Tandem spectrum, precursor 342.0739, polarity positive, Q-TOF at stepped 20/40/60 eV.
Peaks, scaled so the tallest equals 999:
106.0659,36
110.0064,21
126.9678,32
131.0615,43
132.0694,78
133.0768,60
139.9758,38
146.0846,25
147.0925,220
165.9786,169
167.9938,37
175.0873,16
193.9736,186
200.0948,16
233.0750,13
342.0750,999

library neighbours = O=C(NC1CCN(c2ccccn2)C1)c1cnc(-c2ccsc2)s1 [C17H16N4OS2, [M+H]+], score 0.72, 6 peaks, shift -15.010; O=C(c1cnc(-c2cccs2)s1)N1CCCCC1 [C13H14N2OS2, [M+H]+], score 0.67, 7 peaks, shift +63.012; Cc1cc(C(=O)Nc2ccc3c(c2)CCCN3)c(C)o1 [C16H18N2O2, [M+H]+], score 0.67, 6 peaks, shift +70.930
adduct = [M+H]+
formula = C17H15N3OS2
rdbe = 12
smiles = CN1CCN(C(=O)c2cnc(-c3cccs3)s2)c2ccccc21
